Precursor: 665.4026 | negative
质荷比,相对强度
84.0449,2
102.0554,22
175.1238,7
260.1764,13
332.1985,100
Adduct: [2M-H]-
Formula: C18H27N3O3
Smiles: Cc1cccc(N2CCN(CCC(=O)N(C)CCC(=O)O)CC2)c1
Instrument: Bruker timsTOF Pro 2
Collision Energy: 20/40/60 eV combined
Ccs: 271.9
